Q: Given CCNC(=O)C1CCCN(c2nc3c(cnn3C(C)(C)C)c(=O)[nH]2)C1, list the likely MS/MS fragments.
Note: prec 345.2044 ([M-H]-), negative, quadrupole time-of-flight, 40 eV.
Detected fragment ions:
m/e	126.092	133.015	149.034	150.042	206.105	218.104	232.121	345.204
height	0.07	0.04	0.08	0.24	1.00	0.14	0.05	0.07
CCS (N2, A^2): 185.8
